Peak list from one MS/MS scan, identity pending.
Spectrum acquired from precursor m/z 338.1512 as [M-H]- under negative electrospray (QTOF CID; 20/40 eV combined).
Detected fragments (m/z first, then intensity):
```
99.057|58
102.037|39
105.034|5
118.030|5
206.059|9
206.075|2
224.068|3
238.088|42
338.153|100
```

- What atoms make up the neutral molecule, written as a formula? C19H21N3O3
- SMILES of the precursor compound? COc1ccccc1C(NC(=O)N1CCNC(=O)C1)c1ccccc1
